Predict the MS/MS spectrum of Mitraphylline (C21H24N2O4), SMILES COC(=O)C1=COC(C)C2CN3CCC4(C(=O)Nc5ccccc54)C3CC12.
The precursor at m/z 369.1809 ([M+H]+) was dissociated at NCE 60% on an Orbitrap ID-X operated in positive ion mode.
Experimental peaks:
**abundant [over 30%]** 160.0758 [C10H10NO+]
**less abundant [5 to 30%]** 201.1026 [C12H13N2O+], 178.0866 [C10H12NO2+], 142.0651 [C10H8N+], 132.0807 [C9H10N+], 132.0444 [C8H6NO+], 124.0392, 118.0650 [C8H8N+]
